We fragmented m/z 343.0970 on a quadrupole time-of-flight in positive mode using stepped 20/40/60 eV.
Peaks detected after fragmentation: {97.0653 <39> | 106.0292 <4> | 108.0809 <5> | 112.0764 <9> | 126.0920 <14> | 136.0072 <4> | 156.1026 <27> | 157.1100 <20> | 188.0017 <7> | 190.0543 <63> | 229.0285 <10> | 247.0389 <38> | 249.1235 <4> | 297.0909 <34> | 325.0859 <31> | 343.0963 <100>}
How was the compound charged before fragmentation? [M+H]+
Exact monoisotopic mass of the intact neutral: 342.0886
Parent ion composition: C14H19N2O6S+
For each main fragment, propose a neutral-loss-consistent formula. 247.0389 C8H11N2O5S+, 190.0543 C7H12NO3S+, 97.0653 C6H9O+
What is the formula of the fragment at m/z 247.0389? C8H11N2O5S+
What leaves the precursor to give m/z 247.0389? C6H8O
Molecular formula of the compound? C14H18N2O6S
Ring/double-bond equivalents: 7
Write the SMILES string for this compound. O=C(O)c1ccc(S(=O)(=O)N2CCOC3(CCOCC3)C2)cn1
